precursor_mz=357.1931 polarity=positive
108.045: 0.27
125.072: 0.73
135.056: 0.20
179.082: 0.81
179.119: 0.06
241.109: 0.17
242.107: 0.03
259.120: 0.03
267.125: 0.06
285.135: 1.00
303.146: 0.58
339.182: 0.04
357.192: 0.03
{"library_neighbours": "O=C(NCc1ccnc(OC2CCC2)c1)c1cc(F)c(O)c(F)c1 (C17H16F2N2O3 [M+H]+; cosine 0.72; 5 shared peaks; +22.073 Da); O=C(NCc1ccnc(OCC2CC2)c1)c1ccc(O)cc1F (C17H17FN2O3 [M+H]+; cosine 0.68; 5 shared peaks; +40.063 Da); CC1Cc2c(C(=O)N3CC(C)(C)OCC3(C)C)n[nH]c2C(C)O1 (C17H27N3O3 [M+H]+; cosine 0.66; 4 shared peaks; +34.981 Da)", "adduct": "[M+H]+", "candidate_formulas": "C19H24N4O3 (+2.8 ppm), C11H28N6O5S (+4.6 ppm), C16H30F2O4S (+7.1 ppm); 49 CHNOPSFCl formulas within 10 ppm", "formula": "C19H24N4O3", "smiles": "CC1Cc2c(C(=O)NCc3cc(OC4CCC4)ccn3)n[nH]c2C(C)O1", "instrument": "Bruker timsTOF Pro 2", "collision_energy": "40 eV", "ccs": "196.6"}
